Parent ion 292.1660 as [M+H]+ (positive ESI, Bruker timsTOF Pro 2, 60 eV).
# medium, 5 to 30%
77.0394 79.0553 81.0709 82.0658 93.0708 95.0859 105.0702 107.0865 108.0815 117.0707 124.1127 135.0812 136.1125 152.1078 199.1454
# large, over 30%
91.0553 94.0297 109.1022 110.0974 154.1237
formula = C15H21N3O3
smiles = O1C(C(N)=O)CCC1C1CCN(C(=O)c2ccc[nH]2)CC1
